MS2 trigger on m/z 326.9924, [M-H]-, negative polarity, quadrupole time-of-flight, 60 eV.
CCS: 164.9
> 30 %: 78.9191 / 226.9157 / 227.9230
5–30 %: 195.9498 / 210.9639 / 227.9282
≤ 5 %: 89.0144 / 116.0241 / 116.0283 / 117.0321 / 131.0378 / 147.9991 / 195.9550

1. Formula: C11H13BrN4OS
2. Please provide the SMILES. CC(C)C(Sc1nc2cc(Br)cnc2[nH]1)C(N)=O
